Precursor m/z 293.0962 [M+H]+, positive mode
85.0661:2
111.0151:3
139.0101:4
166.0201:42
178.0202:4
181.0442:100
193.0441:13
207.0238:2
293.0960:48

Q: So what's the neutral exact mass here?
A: 292.0882
Q: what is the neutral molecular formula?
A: C14H16N2O3S
Q: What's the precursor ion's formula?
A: C14H17N2O3S+
Q: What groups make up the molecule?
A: amide; methoxy; benzene ring; thiazole
Q: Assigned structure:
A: COc1cccc2sc(NC(=O)C3CCCOC3)nc12
Q: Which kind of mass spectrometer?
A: Bruker timsTOF Pro 2
Q: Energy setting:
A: stepped 20/40/60 eV
Q: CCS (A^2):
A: 165.5
